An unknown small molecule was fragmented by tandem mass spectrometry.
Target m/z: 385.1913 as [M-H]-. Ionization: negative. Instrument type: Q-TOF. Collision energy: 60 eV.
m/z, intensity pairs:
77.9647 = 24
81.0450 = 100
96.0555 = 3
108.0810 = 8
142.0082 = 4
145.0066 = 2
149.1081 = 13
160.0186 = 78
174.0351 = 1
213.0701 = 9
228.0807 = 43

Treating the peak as [M-H]- leaves a neutral of 385.1913 + 1.0073 = 386.1986 Da.
Against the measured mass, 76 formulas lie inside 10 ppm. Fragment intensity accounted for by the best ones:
C17H30N4O4S -0.5 ppm, 100%
C12H31ClN8O2S +1.7 ppm, 91%
C11H31N8O3PS +2.2 ppm, 100%
C10H27FN10O3S +3.5 ppm, 100%
Coverage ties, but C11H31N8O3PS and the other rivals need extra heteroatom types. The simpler C17H30N4O4S is right (-0.5 ppm; RDBE 5).
Key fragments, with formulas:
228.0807 C9H14N3O2S-, loss of C8H15NO2
160.0186 C4H6N3O2S-, loss of C13H23NO2
149.1081 C9H13N2-, loss of C8H16N2O4S
81.0450 C4H5N2-, loss of C13H24N2O4S
77.9647 NO2S-, loss of C17H29N3O2
Structural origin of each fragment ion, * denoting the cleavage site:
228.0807 *NS(=O)(=O)c1cc(C)nn1C1CCCC1
160.0186 *NS(=O)(=O)c1cc(C)nn1*
149.1081 *c1cc(C)nn1C1CCCC1
81.0450 *c1cc(C)nn1*
Our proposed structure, Cc1cc(S(=O)(=O)NCC2(CO)COCC(C)N2C)n(C2CCCC2)n1, matches the formula C17H30N4O4S.
